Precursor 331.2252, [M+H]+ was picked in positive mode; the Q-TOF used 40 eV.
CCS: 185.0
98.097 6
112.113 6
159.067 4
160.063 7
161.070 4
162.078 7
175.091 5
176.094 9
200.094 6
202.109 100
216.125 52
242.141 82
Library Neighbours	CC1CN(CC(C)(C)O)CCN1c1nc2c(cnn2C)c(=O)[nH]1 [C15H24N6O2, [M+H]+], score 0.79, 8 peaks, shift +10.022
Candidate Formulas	C17H26N6O (+3.4 ppm), C14H30N6OS (-6.8 ppm), C18H31FO4 (-8.2 ppm); 17 CHNOPSFCl formulas within 10 ppm
Formula	C17H26N6O
Precursor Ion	C17H27N6O+
Fragments	242.141 C13H16N5+; 216.125 C11H14N5+; 202.109 C10H12N5+
Rdbe	8
Groups	alcohol; tertiary amine; piperazine; imidazole; pyrimidine
Smiles	C(C)(C)(O)CN1CCN(c2ncnc3c2ncn3C2CC2)CC1C
